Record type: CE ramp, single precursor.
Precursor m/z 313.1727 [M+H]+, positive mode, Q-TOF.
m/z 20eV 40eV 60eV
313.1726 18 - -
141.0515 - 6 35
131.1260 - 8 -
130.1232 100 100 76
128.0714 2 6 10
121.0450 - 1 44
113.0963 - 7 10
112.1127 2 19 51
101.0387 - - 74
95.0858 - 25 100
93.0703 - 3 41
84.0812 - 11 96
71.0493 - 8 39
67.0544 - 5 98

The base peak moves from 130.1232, C7H16NO+, at the lowest energy to 95.0858, C7H11+, at the highest.
1. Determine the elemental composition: C16H22F2N2O2
2. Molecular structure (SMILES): O=C(NCCc1ccc(F)cc1F)N1CCCCC1CCO
3. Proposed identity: N-[2-(2,4-difluorophenyl)ethyl]-2-(2-hydroxyethyl)piperidine-1-carboxamide
